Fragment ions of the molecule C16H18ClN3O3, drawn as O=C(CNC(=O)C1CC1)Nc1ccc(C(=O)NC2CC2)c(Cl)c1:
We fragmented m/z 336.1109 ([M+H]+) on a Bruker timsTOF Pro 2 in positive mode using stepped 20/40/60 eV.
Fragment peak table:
strong (>30%): 154.0061 [C7H5ClNO+]
medium (5-30%): 279.0534 [C13H12ClN2O3+] 126.0111 [C6H5ClN+] 69.0336 [C4H5O+] 98.0606 [C5H8NO+] 126.0556 [C6H8NO2+] 211.0638 [C10H12ClN2O+] 99.0001 90.0343 [C6H4N+]
weak (<5%): 211.0274 [C9H8ClN2O2+]
